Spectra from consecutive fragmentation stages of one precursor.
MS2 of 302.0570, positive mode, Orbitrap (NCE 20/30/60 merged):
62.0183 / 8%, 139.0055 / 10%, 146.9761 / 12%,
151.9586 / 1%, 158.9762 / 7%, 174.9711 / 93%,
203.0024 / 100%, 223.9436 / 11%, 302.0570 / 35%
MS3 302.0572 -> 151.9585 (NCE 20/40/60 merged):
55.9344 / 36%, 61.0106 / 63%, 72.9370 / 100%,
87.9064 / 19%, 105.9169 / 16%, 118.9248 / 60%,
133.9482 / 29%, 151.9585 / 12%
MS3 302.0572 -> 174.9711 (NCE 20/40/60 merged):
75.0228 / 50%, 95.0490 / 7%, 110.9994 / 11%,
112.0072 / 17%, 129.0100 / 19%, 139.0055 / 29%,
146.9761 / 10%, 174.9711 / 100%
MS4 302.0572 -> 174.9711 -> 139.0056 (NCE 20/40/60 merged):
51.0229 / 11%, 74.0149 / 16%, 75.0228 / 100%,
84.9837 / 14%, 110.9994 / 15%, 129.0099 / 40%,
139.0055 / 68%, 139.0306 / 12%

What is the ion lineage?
C11H14Cl2N5O+ -(C4H9N5)-> C7H5Cl2O+
ADDUCT: [M+H]+
FORMULA: C11H13Cl2N5O
SMILES: CCOc1c(Cl)cc(Cl)cc1CNc1nnnn1C
